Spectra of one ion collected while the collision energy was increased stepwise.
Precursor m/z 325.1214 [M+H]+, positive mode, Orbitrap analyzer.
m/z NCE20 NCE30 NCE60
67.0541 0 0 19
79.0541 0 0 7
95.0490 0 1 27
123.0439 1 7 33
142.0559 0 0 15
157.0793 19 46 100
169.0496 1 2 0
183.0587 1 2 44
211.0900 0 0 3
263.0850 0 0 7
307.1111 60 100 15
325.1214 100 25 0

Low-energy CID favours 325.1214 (C15H21N2O4S+), whereas high-energy CID favours 157.0793 (C7H13N2S+).
FRAGMENTS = 307.1111 C15H19N2O3S+, 183.0587 C8H11N2OS+, 157.0793 C7H13N2S+, 142.0559 C6H10N2S+, 123.0439 C7H7O2+, 95.0490 C6H7O+, 67.0541 C5H7+
FORMULA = C15H20N2O4S
SMILES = O1C2CCC1C(C(=O)Nc1nc(C(C)(C)C)cs1)C2C(=O)O
